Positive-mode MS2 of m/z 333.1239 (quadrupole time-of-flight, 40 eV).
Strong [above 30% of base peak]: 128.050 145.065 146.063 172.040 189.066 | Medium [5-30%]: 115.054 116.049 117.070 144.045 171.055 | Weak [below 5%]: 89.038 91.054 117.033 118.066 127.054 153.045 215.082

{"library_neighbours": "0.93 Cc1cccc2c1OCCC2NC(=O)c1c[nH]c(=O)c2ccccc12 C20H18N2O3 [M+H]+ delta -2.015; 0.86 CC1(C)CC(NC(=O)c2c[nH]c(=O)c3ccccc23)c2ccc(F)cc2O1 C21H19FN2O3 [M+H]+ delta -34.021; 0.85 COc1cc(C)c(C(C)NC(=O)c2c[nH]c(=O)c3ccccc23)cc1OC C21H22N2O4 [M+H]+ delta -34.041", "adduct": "[M+H]+", "candidate_formulas": "C20H16N2O3 (+1.6 ppm), C18H18F2N2S (+2.3 ppm), C12H26ClO6P (+3.2 ppm), C12H20F4N2O2S (-4.6 ppm), C10H22FN2O7P (+5.3 ppm); 73 CHNOPSFCl formulas within 10 ppm", "formula": "C20H16N2O3", "name": "N-[1-(1-benzofuran-2-yl)ethyl]-1-oxo-1,2-dihydroisoquinoline-4-carboxamide", "smiles": "CC(NC(=O)c1c[nH]c(=O)c2ccccc12)c1cc2ccccc2o1"}
